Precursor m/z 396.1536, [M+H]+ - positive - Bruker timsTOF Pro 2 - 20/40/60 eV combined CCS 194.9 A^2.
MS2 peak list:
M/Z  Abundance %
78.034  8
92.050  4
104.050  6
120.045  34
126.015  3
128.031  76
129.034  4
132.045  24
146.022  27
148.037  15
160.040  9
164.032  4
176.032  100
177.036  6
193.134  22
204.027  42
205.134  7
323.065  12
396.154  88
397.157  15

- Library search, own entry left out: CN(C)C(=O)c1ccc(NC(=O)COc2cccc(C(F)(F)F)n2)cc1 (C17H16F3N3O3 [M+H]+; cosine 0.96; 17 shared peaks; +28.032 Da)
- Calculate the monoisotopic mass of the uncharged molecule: 395.1457
- Composition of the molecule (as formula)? C19H20F3N3O3
- What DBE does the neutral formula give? 10
- Groups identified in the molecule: amide, benzene ring, pyridine, trifluoromethyl
- Top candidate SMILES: O(CC(=O)Nc1ccc(C(=O)N(CC)CC)cc1)c1cccc(C(F)(F)F)n1
